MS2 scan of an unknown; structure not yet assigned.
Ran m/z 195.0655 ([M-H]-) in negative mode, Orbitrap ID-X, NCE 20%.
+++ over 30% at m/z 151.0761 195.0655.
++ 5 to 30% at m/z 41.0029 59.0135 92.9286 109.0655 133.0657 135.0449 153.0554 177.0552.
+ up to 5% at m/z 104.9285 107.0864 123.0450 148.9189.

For [M-H]- the neutral molecule weighs 195.0655 + 1.0073 = 196.0728.
Q: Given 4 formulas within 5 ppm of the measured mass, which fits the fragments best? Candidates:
C5H13ClN4O2 +0.4 ppm, 9%
C8H14F2OS -2.9 ppm, 27%
C10H12O4 -4.0 ppm, 95%
Alternative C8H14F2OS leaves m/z 151.0761 unexplained; C10H12O4 annotates it as C9H11O2-.
Top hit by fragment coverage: C10H12O4 [-4.0 ppm, RDBE 5]
Going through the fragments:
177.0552 C10H9O3-, loss of water (H2O)
153.0554 C8H9O3-, loss of C2H2O
151.0761 C9H11O2-, loss of carbon dioxide (CO2)
135.0449 C8H7O2-, loss of acetic acid (C2H4O2)
133.0657 C9H9O-, loss of CH2O3
109.0655 C7H9O-, loss of C3H2O3
59.0135 C2H3O2-, loss of C8H8O2; acetate or sugar cross-ring ion
41.0029 C2HO-, loss of C8H10O3
Fragment-to-structure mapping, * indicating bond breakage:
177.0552 *C(=O)CCCc1ccc(=O)oc1C
151.0761 *CCCc1ccc(=O)oc1C
135.0449 *CCc1ccc(=O)oc1C
59.0135 *CC(=O)O
Chemical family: Pyrans / Pyranones and derivatives
Correct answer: Cc1oc(=O)ccc1CCCC(=O)O with formula C10H12O4
